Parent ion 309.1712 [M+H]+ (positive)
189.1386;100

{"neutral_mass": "308.1637", "candidate_formulas": "C10H22ClFN8 (-0.2 ppm), C18H20N4O (+0.7 ppm), C16H25N2O2P (-4.7 ppm), C13H20F4N4 (+4.9 ppm); 11 CHNOPSFCl formulas within 5 ppm", "formula": "C18H20N4O", "precursor_ion": "C18H21N4O+", "fragments": "189.1386 C12H17N2+", "smiles": "N#Cc1ccnc(OCC2CCN(Cc3cccnc3)CC2)c1", "instrument": "Orbitrap ID-X", "collision_energy": "NCE 30"}
